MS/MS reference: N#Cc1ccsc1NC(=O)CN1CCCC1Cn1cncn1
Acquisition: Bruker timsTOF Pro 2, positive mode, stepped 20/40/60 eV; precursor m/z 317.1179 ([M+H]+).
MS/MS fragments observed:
{"mz_values": [82.0652, 96.0811, 125.0839, 137.0172, 165.1140, 194.0396, 248.0856, 250.0828, 317.1181],
 "intensity_values": [6, 64, 12, 6, 40, 5, 100, 7, 11]}
Ion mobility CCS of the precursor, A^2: 166.4
